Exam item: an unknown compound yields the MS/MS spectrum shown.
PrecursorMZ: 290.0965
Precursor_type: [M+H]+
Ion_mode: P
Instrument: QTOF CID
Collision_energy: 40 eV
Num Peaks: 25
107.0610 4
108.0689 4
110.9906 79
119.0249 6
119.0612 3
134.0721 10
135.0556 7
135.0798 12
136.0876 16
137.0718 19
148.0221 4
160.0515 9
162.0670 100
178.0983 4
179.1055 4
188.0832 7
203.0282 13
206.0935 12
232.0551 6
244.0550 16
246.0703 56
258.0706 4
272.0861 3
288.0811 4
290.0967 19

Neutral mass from [M+H]+: 290.0965 - 1.0073 = 289.0892 Da.
A 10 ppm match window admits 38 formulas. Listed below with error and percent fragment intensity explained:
C11H16FN3O3S -1.4 ppm, 69%
C14H15N3O2S +2.5 ppm, 97%
C9H16ClN7S +5.5 ppm, 78%
The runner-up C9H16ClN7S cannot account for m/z 258.0706, which C14H15N3O2S explains as C13H12N3OS+.
best_formula=C14H15N3O2S ppm_error=+2.5 rdbe=9
With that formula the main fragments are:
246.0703 C12H12N3OS+, loss of C2H4O
244.0550 C12H10N3OS+, loss of C2H6O
162.0670 C8H8N3O+, loss of C6H8OS
137.0718 C7H9N2O+, loss of C7H7NOS
110.9906 C5H3OS+, loss of C9H13N3O
These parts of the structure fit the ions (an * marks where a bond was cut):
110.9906 *C(=O)c1cccs1
Structure: O=C(Nc1ccc(N2CCOCC2)nc1)c1cccs1 (C14H15N3O2S).
